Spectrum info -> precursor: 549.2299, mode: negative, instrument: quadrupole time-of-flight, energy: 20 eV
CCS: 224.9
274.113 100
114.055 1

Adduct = [2M-H]-
Formula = C12H21NO4S
Smiles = O=C(O)C1CCN(S(=O)(=O)CC2CCCCC2)C1
Name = 1-cyclohexylmethanesulfonylpyrrolidine-3-carboxylic acid
